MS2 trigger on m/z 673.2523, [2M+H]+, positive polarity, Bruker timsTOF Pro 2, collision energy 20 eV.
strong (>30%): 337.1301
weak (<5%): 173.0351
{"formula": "C18H16N4O3", "precursor_ion": "C36H33N8O6+", "fragments": "337.1301 C18H17N4O3+", "smiles": "O=c1c(C(=O)Nc2cccc(C(=O)N(C)C)c2)cnc2ccccn12"}
